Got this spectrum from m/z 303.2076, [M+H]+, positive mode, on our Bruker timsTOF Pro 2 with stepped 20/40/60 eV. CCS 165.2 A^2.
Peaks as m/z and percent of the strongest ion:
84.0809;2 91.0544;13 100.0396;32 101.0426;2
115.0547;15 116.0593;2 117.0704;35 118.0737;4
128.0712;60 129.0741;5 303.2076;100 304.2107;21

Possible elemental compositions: C18H26N2O2 (+3.0 ppm), C8H24F2N8O2 (+4.3 ppm), C11H23FN8O (+8.1 ppm), C13H24F2N6 (-9.0 ppm), C15H27F5 (-9.8 ppm); 12 CHNOPSFCl formulas within 10 ppm. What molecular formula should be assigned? C18H26N2O2. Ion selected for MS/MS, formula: C18H27N2O2+. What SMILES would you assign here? C(CCN1C(C)CCCC1c1ccccc1)N1CCOC1=O.
